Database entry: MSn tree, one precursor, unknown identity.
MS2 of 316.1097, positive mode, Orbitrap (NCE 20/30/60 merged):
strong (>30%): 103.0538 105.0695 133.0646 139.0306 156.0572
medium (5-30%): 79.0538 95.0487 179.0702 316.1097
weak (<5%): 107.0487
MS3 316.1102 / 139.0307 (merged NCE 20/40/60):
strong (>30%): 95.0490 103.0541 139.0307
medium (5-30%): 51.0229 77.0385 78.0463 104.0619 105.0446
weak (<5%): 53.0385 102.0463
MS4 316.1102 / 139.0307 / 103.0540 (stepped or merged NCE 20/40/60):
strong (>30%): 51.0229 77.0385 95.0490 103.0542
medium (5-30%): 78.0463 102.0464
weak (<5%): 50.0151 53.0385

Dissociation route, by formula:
C18H19ClNO2+, minus C10H11NO2 gives C8H8Cl+, minus ClH gives C8H7+
adduct	[M+H]+
formula	C18H18ClNO2
smiles	O=C(NCCc1cccc(Cl)c1)C1COc2ccccc2C1
